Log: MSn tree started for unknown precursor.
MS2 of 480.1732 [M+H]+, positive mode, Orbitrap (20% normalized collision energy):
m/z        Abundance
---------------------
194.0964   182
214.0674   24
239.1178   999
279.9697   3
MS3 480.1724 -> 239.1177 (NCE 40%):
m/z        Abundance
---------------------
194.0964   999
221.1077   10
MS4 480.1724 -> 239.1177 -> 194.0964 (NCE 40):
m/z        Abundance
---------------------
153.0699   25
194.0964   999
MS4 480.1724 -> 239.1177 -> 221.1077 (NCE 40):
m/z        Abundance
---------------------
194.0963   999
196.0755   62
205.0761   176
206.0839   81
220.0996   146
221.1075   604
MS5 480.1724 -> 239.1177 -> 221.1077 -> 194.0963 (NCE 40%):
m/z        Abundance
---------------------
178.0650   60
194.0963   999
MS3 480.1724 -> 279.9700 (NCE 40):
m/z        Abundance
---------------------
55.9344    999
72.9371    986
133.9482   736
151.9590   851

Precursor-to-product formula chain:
C26H24F2N3O4+ -(C11H9F2NO3)-> C15H15N2O+ -(CH3NO)-> C14H12N+
C26H24F2N3O4+ -(C11H9F2NO3)-> C15H15N2O+ -(H2O)-> C15H13N2+ -(CHN)-> C14H12N+
Question: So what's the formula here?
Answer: C26H23F2N3O4
Question: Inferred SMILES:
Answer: CC(NC(=O)C(O)c1cc(F)cc(F)c1)C(=O)NC1C(=O)N(C)c2ccccc2-c2ccccc21
